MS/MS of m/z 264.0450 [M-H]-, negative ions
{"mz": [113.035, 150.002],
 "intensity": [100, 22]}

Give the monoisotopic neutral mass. 265.0521. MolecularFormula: C11H11N3O3S. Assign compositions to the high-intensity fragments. 150.002 C7H4NOS-, 113.035 C4H5N2O2-. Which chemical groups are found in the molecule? amide; furan; thiazole. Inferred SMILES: c1(-c2ccco2)ncc(C(=O)NCC(=O)NC)s1. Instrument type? Bruker timsTOF Pro 2. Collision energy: 20/40/60 eV combined. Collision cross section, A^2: 172.4.
